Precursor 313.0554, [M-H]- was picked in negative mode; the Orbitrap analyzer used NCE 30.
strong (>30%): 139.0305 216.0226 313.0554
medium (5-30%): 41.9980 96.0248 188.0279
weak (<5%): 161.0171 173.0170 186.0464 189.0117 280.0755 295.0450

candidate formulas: C10H6N10O3 (+0.8 ppm), C10H20ClN2O3PS (+1.9 ppm), C15H11FN4OS (-3.5 ppm), C16H17Cl2FO (-4.4 ppm); 35 CHNOPSFCl formulas within 5 ppm
formula: C15H11FN4OS
precursor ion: C15H10FN4OS-
fragments: 216.0226 C10H6N3OS-, 96.0248 C5H3FN-, 41.9980 CNO-
diagnostic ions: 41.9980 = cyanate
groups: amide; pyridine; thiophene; aryl fluoride
smiles: O=C(NCc1nccnc1-c1ccsc1)c1cncc(F)c1
